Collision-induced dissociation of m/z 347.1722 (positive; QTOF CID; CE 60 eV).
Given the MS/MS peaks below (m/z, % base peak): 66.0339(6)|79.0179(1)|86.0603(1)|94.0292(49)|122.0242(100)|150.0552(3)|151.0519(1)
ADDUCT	[M+H]+
NEUTRAL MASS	346.1641
PRECURSOR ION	C17H23N4O4+
FRAGMENTS	122.0242 C6H4NO2+; 94.0292 C5H4NO+; 66.0339 C4H4N+
FORMULA	C17H22N4O4
RDBE	9
GROUPS	amide; pyridine; morpholine
SMILES	CCOc1ccc(C(=O)N2CCOC(c3nnc(C(C)C)o3)C2)cn1
NAME	4-(6-ethoxypyridine-3-carbonyl)-2-[5-(propan-2-yl)-1,3,4-oxadiazol-2-yl]morpholine
